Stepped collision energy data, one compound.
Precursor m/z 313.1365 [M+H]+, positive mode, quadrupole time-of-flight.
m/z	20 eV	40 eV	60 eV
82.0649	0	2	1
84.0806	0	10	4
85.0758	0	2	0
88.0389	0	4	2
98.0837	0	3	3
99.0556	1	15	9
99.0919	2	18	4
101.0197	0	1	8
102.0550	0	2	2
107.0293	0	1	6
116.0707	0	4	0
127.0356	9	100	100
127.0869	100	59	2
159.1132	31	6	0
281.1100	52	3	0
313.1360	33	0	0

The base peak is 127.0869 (C6H11N2O+) when the collision energy is low and 127.0356 (C7H5F2+) when it is high.
- Major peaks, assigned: 281.1100 C14H15F2N2O2+; 159.1132 C7H15N2O2+; 127.0869 C6H11N2O+; 127.0356 C7H5F2+; 99.0919 C5H11N2+; 99.0556 C4H7N2O+
- Predicted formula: C15H18F2N2O3
- Can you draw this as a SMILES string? COC(=O)N1CCCN(C(=O)Cc2cc(F)ccc2F)CC1
